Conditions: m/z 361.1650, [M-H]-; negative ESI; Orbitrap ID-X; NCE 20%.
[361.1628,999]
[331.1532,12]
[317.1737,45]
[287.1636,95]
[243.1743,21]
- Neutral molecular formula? C20H26O6
- Assign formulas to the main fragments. 317.1737 C19H25O4-; 287.1636 C18H23O3-
- Index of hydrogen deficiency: 8
- Top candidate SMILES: CC1CCC23COC(=O)C2=CC(O)CC3C1(C)CCC1=CC(O)OC1=O
